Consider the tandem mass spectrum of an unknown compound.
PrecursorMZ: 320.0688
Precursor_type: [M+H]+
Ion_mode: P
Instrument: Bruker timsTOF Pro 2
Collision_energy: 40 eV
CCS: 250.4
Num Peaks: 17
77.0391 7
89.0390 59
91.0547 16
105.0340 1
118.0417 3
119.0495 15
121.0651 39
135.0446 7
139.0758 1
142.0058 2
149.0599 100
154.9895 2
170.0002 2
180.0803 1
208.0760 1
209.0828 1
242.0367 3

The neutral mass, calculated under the [M+H]+ assumption, is 320.0688 - 1.0073 = 319.0615 Da.
Got 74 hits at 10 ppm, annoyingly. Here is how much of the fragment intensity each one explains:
C11H11F2N3O6 -0.2 ppm, 100%
C16H14ClNO4 +1.2 ppm, 100%
C15H14NO5P +1.8 ppm, 100%
NOTE: C16H14ClNO4 and C11H11F2N3O6 tie on coverage -> reporting C16H14ClNO4 (+1.2 ppm, RDBE 10)
What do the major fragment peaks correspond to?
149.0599 C9H9O2+, loss of C7H6ClNO2
135.0446 C8H7O2+, loss of C8H8ClNO2
121.0651 C8H9O+, loss of C8H6ClNO3
119.0495 C8H7O+, loss of C8H8ClNO3
91.0547 C7H7+, loss of C9H8ClNO4; benzyl/tropylium
89.0390 C7H5+, loss of C9H10ClNO4
77.0391 C6H5+, loss of C10H10ClNO4; phenyl
Fragmentation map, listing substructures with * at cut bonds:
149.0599 *C(=O)c1cccc(COC)c1
135.0446 *OCc1cccc(C(*)=O)c1
121.0651 *c1cccc(COC)c1
119.0495 *c1cccc(COC)c1
The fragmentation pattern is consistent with COCc1cccc(C(=O)Nc2ccc(C(=O)O)c(Cl)c2)c1, formula C16H14ClNO4.
